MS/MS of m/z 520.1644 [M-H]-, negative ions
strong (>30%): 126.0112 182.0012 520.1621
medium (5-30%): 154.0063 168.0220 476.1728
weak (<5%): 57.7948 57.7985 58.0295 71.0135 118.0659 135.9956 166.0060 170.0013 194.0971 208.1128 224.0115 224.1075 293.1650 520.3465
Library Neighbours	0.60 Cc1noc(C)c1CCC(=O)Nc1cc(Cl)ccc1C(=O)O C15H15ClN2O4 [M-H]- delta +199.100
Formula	C28H28ClN3O5
Smiles	C(OCC(=O)N1CCN(C(c2ccccc2)c2ccccc2)CC1)C(=O)Nc1ccc(Cl)cc1C(=O)O
Instrument	Orbitrap ID-X
Collision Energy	stepped or merged NCE 20/30/45/60
